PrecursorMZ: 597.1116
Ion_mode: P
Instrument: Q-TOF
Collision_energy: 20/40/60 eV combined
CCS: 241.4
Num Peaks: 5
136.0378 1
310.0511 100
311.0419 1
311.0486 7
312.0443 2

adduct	[2M+Na]+
formula	C15H13NO3S
fragments	310.0511 C15H13NNaO3S+
groups	carboxylic acid; amide; benzene ring; thiophene
smiles	CC1CN(C(=O)c2ccc(C(=O)O)s2)c2ccccc21
name	5-(3-methyl-2,3-dihydro-1H-indole-1-carbonyl)thiophene-2-carboxylic acid
